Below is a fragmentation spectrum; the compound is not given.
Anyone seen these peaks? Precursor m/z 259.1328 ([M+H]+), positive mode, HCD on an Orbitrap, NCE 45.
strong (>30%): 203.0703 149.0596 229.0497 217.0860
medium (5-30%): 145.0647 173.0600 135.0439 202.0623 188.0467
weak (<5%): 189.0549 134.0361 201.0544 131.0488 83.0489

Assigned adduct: [M+H]+. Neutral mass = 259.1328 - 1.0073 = 258.1255 Da.
11 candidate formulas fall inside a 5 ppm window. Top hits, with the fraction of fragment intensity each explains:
C16H18O3 -0.3 ppm, 88%
C14H20F2S +0.6 ppm, 47%
C7H20FN4O3P -0.7 ppm, 82%
C8H20ClFN4O2 -1.4 ppm, 52%
C16H18O3 (-0.3 ppm, RDBE 8) gives the best fit to the product ions.
So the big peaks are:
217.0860 C13H13O3+, loss of C3H6
188.0467 C11H8O3+, loss of C5H11
173.0600 C11H9O2+, loss of C5H10O
149.0596 C9H9O2+, loss of C7H10O
145.0647 C10H9O+, loss of C6H10O2
Substructures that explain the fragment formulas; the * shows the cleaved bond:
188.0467 *c1c(OC)oc2cccc(C)c2c1=O
Record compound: 2-Methoxy-5-methyl-3-(2-methylbut-3-en-2-yl)chromen-4-one [C16H18O3] C=CC(C)(C)c1c(OC)oc2cccc(C)c2c1=O
